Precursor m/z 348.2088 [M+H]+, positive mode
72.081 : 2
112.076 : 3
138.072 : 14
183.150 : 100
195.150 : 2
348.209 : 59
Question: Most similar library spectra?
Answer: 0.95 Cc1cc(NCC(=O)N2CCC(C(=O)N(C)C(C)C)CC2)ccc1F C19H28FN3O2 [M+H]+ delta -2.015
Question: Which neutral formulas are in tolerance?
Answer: C14H29F4N3S (-0.9 ppm), C19H26FN3O2 (+1.8 ppm), C11H25N9O4 (-4.1 ppm); 29 CHNOPSFCl formulas within 10 ppm
Question: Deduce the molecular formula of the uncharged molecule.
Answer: C19H26FN3O2
Question: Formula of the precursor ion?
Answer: C19H27FN3O2+
Question: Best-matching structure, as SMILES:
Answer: Cc1cccc(NCC(=O)N2CCC(C(=O)N3CCCC3)CC2)c1F
Question: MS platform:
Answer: Bruker timsTOF Pro 2
Question: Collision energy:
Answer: 20 eV
Question: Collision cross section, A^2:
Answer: 182.7
